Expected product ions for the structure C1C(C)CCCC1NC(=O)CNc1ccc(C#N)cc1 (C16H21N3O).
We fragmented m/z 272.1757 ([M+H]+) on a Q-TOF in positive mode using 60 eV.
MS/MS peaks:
> 30 % | 77.039 [C6H5+], 102.034 [C7H4N+], 104.050 [C7H6N+], 131.061 [C8H7N2+]
5–30 % | 75.022 [C6H3+], 103.042 [C7H5N+], 130.040
≤ 5 % | 74.015 [C6H2+], 78.034 [C5H4N+], 129.044 [C8H5N2+]
Collision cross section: 177.7
